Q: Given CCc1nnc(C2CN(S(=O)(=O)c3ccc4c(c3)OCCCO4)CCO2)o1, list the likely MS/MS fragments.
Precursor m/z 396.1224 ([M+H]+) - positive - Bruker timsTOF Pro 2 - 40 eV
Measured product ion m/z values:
Product m/z, intensity
91.0552, 0.04
107.0133, 0.26
121.0290, 0.03
149.0603, 1.00
165.0552, 0.16
167.0706, 0.03
177.0664, 0.16
213.0224, 0.31
CCS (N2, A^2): 189.5
